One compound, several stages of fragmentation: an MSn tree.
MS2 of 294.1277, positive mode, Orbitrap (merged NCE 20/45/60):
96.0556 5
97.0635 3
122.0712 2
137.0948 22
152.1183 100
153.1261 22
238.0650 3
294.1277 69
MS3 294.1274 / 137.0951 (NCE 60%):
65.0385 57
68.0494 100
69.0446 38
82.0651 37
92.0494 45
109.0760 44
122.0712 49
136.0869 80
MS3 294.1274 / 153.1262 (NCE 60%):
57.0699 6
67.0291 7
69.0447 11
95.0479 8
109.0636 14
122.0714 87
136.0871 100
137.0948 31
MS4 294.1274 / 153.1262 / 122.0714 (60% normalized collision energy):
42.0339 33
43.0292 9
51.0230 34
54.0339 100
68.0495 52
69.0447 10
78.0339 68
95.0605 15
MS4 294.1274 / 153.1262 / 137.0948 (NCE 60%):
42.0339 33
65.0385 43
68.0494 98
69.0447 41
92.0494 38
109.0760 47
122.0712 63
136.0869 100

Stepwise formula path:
C14H20N3O2S+, minus C7H9O2S gives C7H11N3+
C14H20N3O2S+, minus C6H5O2S gives C8H15N3+, minus C2H7 gives C6H8N3+
C14H20N3O2S+, minus C6H5O2S gives C8H15N3+, minus CH4 gives C7H11N3+
- Ionized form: [M+H]+
- What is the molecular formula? C14H19N3O2S
- Write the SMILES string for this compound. Cn1nc(C(C)(C)C)cc1NS(=O)(=O)c1ccccc1
